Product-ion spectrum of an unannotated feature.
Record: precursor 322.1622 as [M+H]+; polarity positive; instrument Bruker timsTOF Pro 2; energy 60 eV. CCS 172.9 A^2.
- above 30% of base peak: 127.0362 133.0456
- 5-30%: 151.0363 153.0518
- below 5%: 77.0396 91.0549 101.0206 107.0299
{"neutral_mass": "321.1540", "precursor_ion": "C18H22F2NO2+", "formula": "C18H21F2NO2", "rdbe": "8", "smiles": "c1(F)cccc(F)c1C1CC1C(=O)NC1C2CCOC2C1(C)C"}
